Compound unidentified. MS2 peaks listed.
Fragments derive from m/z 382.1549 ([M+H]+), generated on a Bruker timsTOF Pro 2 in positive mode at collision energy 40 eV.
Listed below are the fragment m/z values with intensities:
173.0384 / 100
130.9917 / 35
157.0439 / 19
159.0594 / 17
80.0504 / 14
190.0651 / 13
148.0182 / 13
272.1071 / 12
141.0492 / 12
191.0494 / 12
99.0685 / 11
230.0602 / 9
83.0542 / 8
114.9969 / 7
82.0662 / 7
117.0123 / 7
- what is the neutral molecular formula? C16H23N5O4S
- Annotated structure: CC(C)n1cnc(S(=O)(=O)NCC2CCC(c3nc(C4CC4)no3)O2)c1
